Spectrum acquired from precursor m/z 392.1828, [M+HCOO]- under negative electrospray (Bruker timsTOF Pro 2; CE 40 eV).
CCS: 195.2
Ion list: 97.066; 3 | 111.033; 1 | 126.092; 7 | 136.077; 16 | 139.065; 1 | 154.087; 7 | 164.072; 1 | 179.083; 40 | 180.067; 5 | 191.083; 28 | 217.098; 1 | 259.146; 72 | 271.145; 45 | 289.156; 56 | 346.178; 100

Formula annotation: C18H25N3O4. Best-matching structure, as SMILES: CNC(=O)C12CCOCC1CN(C(=O)c1cc(O)nc(C(C)C)c1)C2.
